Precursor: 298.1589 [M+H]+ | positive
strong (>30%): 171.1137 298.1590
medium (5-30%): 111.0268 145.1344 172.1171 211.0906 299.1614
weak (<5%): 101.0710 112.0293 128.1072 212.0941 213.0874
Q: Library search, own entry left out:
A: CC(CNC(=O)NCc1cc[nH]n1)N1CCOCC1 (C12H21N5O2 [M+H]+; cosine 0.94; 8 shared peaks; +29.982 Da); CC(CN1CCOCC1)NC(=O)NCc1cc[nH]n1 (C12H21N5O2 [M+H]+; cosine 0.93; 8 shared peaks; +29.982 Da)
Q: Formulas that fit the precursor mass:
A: C14H23N3O2S (+1.8 ppm), C9H18F3N7O (-2.9 ppm), C13H28ClNO2S (-4.4 ppm), C9H24ClN7S (+4.6 ppm), C14H20FN3O3 (+9.3 ppm); 22 CHNOPSFCl formulas within 10 ppm
Q: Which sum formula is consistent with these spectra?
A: C14H23N3O2S
Q: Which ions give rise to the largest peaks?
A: 211.0906 C10H15N2OS+, 171.1137 C8H15N2O2+, 111.0268 C6H7S+
Q: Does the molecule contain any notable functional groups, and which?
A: tertiary amine; urea; morpholine; thiophene
Q: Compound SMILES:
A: C1COCCN1CCCNC(=O)NCc1sccc1C
Q: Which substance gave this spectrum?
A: 3-[(3-methylthiophen-2-yl)methyl]-1-[3-(morpholin-4-yl)propyl]urea
Q: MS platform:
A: Bruker timsTOF Pro 2
Q: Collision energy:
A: 20 eV
Q: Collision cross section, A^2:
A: 165.8
